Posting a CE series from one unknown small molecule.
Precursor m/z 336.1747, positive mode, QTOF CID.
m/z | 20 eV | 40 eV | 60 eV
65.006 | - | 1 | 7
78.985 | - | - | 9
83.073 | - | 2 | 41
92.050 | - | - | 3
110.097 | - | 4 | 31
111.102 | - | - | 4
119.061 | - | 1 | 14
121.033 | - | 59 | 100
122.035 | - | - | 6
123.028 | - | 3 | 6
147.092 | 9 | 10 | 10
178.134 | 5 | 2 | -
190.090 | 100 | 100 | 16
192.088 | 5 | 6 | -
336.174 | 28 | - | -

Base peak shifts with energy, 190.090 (C8H16NO2S+) first, then 121.033 (C4H9O2S+) at the top of the ramp.
1. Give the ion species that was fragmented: [M+H]+
2. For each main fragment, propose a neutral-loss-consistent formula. 190.090 C8H16NO2S+; 147.092 C9H11N2+; 121.033 C4H9O2S+; 119.061 C7H7N2+; 110.097 C7H12N+; 83.073 C5H9N+
3. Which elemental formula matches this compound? C17H25N3O2S
4. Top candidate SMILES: CCn1c(C2CCCN2CCCS(C)(=O)=O)nc2ccccc21
5. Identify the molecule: 1-ethyl-2-[1-(3-methanesulfonylpropyl)pyrrolidin-2-yl]-1H-1,3-benzodiazole
